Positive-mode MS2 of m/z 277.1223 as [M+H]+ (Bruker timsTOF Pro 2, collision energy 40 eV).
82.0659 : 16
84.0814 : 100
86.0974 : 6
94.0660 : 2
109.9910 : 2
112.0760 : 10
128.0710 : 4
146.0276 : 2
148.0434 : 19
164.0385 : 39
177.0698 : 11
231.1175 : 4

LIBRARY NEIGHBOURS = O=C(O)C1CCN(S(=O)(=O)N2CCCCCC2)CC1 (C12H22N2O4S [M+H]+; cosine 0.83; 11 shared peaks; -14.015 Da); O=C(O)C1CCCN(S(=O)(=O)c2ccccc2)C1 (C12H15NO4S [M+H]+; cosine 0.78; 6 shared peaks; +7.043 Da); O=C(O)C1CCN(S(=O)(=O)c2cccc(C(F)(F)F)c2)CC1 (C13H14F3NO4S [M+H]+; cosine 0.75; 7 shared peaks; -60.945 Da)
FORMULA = C11H20N2O4S
FRAGMENTS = 177.0698 C6H13N2O2S+; 164.0385 C5H10NO3S+; 148.0434 C5H10NO2S+; 128.0710 C6H10NO2+; 112.0760 C6H10NO+; 86.0974 C5H12N+; 84.0814 C5H10N+; 82.0659 C5H8N+
SMILES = O=C(O)C1CCN(S(=O)(=O)N2CCCCC2)CC1
